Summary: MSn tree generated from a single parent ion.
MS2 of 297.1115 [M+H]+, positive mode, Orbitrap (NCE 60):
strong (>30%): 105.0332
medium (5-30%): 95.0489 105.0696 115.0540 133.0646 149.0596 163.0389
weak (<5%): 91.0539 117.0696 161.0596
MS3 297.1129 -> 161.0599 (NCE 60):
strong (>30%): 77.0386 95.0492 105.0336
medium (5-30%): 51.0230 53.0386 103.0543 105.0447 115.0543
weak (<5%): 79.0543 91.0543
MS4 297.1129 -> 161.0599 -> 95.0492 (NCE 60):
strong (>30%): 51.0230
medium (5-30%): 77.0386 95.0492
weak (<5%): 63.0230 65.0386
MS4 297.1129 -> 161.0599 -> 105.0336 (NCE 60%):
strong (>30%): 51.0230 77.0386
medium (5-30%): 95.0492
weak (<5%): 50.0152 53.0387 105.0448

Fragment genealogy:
C18H17O4+ -(C8H8O2)-> C10H9O2+ -(C4H2O)-> C6H7O+
C18H17O4+ -(C8H8O2)-> C10H9O2+ -(C3H4O)-> C7H5O+
Q: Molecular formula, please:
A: C18H16O4
Q: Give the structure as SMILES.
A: O=C(CCC(=O)c1ccc2c(c1)OCCO2)c1ccccc1
Q: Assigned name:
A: Dalosirvat
